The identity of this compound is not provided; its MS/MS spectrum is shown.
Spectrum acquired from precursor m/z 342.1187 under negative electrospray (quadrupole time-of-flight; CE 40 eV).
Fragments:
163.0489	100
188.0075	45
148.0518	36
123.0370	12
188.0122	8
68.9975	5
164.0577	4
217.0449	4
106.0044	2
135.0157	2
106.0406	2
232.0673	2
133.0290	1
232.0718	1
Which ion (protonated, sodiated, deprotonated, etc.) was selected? [M-H]-. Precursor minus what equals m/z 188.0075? C8H14N2O. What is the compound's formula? C14H16F3N5O2. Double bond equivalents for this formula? 8. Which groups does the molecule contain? amide, alcohol, pyrazole, trifluoromethyl. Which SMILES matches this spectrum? FC(F)(F)c1nn(CC)cc1C(=O)NC1CC(O)C1n1cccn1.
